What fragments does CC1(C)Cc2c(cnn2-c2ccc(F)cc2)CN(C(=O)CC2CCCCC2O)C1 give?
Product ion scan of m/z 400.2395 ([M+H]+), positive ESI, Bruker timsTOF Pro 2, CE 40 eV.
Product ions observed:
> {"mz": 79.054, "int": 2} C6H7+
> {"mz": 81.070, "int": 6} C6H9+
> {"mz": 95.086, "int": 12} C7H11+
> {"mz": 162.072, "int": 3}
> {"mz": 172.057, "int": 3} C11H7FN+
> {"mz": 189.083, "int": 100} C11H10FN2+
> {"mz": 217.114, "int": 8} C13H14FN2+
> {"mz": 231.130, "int": 3} C14H16FN2+
> {"mz": 243.130, "int": 6} C15H16FN2+
> {"mz": 258.140, "int": 8} C15H17FN3+
> {"mz": 260.156, "int": 36} C15H19FN3+
> {"mz": 286.135, "int": 5} C16H17FN3O+
> {"mz": 382.229, "int": 16} C23H29FN3O+
CCS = 198.9
